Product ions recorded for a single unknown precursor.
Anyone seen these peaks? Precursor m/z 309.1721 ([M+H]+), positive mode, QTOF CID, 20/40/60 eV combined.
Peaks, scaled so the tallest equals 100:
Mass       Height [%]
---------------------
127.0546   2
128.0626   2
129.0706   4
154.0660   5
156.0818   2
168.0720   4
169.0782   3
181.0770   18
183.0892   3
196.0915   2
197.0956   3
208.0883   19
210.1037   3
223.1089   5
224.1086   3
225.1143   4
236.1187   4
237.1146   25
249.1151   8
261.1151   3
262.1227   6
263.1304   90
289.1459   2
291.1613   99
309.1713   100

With [M+H]+ as the ion type, we get M = 309.1721 - 1.0073 = 308.1648.
Neutral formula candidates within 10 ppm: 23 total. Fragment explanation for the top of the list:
C16H25N2O2P -1.8 ppm, 85%
C18H20N4O +3.6 ppm, 94%
C8H18F2N10O +4.9 ppm, 93%
C10H24N6O3S +5.7 ppm, 94%
Parsimony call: C18H20N4O (+3.6 ppm, RDBE 11) beats C10H24N6O3S, which covers the fragments equally but needs more heteroatom kinds.
What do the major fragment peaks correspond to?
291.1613 C18H19N4+, loss of water (H2O)
263.1304 C16H15N4+, loss of C2H6O
237.1146 C14H13N4+, loss of C4H8O
208.0883 C13H10N3+, loss of C5H11NO
181.0770 C12H9N2+, loss of C6H12N2O
Explained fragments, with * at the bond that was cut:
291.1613 *C1CCCN(c2ncc(-c3ccc(C)c(CC#N)c3)cn2)C1
208.0883 *c1ncc(-c2ccc(C)c(CC#N)c2)cn1
181.0770 *Cc1cc(-c2cnc(*)nc2)ccc1C
Answer: 2-{5-[2-(3-hydroxypiperidin-1-yl)pyrimidin-5-yl]-2-methylphenyl}acetonitrile; C18H20N4O; Cc1ccc(-c2cnc(N3CCCC(O)C3)nc2)cc1CC#N
